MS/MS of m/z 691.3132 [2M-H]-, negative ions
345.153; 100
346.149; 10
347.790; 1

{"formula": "C18H20F2N4O", "precursor_ion": "C36H39F4N8O2-", "fragments": "345.153 C18H19F2N4O-", "instrument": "Bruker timsTOF Pro 2", "collision_energy": "40 eV", "ccs": "264.6"}
